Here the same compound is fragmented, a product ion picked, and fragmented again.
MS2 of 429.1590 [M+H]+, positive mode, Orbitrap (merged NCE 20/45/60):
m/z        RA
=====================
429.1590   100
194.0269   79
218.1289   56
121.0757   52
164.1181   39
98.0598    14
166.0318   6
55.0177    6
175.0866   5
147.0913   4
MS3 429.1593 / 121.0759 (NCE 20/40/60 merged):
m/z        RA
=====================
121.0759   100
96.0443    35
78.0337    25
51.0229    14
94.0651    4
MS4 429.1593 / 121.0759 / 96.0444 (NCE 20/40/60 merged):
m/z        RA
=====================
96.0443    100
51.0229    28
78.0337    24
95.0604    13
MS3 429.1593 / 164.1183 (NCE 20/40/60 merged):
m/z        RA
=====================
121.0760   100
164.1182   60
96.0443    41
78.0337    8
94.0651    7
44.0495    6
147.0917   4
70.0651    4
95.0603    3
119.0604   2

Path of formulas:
C21H25N4O4S+, minus C14H16N2O4S gives C7H9N2+
C21H25N4O4S+, minus C12H11NO4S gives C9H14N3+
1. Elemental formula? C21H24N4O4S
2. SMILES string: CN1C(=O)Cc2cc(S(=O)(=O)CCC(=O)N3CCN(c4ccccn4)CC3)ccc21
3. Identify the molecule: 1-METHYL-5-{3-OXO-3-[4-(PYRIDIN-2-YL)PIPERAZIN-1-YL]PROPANESULFONYL}-2,3-DIHYDRO-1H-INDOL-2-ONE
